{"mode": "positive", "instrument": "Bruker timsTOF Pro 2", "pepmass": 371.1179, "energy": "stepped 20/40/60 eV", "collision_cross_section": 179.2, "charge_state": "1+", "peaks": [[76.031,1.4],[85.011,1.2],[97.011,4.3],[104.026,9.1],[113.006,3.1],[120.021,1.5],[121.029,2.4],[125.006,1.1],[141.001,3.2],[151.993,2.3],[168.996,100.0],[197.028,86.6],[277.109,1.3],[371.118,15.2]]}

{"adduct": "[M+H]+", "formula": "C18H18N4O3S", "groups": "amide, benzene ring", "smiles": "CCS(=O)(=O)c1ccccc1C(=O)Nc1cccc(-c2n[nH]c(C)n2)c1"}
